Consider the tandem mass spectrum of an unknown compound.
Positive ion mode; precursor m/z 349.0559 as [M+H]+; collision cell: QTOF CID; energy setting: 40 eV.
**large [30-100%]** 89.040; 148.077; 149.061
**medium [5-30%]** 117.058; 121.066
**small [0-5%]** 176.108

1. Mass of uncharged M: 348.0473
2. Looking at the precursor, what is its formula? C16H18BrN2O2+
3. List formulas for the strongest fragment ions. 149.061 C9H9O2+, 148.077 C9H10NO+, 121.066 C8H9O+, 117.058 C8H7N+, 89.040 C7H5+
4. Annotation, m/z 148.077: C9H10NO+
5. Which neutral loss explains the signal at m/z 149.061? C7H9BrN2
6. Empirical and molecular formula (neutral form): C16H17BrN2O2
7. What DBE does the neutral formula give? 9
8. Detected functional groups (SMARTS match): amide; methoxy; benzene ring; pyridine; aryl bromide
9. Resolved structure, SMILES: CCN(C(=O)c1ccc(COC)cc1)c1ccc(Br)cn1
